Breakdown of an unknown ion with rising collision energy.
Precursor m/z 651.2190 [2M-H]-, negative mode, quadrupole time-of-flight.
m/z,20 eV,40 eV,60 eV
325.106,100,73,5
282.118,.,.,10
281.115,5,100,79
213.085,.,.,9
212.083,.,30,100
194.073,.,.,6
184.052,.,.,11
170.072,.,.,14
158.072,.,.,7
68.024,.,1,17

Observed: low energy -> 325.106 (C15H13N6O3-) base peak; high energy -> 212.083 (C12H10N3O-) base peak.
Formula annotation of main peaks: 325.106 C15H13N6O3-, 281.115 C14H13N6O-, 212.083 C12H10N3O-, 184.052 C10H6N3O-, 170.072 C10H8N3-, 68.024 C2H2N3-. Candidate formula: C15H14N6O3. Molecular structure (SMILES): O=C(CCn1cncn1)Nc1cccc(-n2ccc(C(=O)O)n2)c1.
